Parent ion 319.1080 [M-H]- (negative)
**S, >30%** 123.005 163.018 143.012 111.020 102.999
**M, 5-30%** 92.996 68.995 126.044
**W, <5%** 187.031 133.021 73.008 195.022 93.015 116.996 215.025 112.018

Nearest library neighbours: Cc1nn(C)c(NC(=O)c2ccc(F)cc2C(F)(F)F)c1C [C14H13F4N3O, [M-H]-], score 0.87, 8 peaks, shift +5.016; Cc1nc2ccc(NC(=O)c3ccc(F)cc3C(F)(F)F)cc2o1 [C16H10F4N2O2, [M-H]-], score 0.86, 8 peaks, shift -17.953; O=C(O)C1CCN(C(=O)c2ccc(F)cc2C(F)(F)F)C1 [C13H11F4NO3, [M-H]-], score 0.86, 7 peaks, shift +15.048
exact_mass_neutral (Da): 320.1148
Which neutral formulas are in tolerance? C9H22F2N4O2S2 (+0.2 ppm), C10H22ClFN2O6 (+0.7 ppm), C14H16F4N2O2 (+1.5 ppm), C13H22FN2O2PS (+9.1 ppm); 58 CHNOPSFCl formulas within 10 ppm
Write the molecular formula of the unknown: C14H16F4N2O2
Annotated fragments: 163.018 C7H3F4-, 126.044 C5H6N2O2-, 123.005 C7HF2-, 73.008 C6H-, 68.995 CF3-
Which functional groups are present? amide; benzene ring; trifluoromethyl; aryl fluoride
In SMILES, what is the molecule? CCC(CC)(NC(=O)c1ccc(F)cc1C(F)(F)F)C(N)=O
MS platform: Bruker timsTOF Pro 2
Energy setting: 60 eV
CCS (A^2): 163.3
